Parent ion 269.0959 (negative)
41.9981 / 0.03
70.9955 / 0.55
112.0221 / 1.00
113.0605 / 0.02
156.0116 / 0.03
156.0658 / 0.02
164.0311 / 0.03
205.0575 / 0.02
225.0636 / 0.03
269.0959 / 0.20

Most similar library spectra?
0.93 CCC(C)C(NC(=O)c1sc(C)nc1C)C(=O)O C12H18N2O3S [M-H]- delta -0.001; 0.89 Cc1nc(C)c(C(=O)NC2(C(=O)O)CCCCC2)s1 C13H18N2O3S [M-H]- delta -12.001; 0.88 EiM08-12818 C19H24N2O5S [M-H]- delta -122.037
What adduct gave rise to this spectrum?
[M-H]-
Molecular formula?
C12H18N2O3S
Major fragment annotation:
112.0221 C5H6NS-, 41.9981 CNO-
Structure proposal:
Cc1nc(C)c(C(=O)NC(C)(C(=O)O)C(C)C)s1
Which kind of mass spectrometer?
Orbitrap ID-X
Energy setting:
NCE 30
